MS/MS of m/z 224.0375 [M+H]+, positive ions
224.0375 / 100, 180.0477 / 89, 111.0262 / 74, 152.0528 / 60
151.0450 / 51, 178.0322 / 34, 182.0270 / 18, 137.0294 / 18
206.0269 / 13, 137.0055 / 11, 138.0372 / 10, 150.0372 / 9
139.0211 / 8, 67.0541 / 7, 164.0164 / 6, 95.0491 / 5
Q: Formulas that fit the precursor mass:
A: C10H9NO3S (-0.4 ppm), C8H11F2NS2 (+0.6 ppm), C7H7F2NO5 (+4.5 ppm), C10H7ClFN3 (-4.6 ppm); 6 CHNOPSFCl formulas within 5 ppm
Q: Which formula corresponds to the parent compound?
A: C10H9NO3S
Q: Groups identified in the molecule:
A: carboxylic acid; furan; thiazole
Q: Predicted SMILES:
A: c1(C(=O)O)cc(-c2csc(C)n2)c(C)o1
Q: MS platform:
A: Orbitrap ID-X
Q: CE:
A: 30% (normalized)
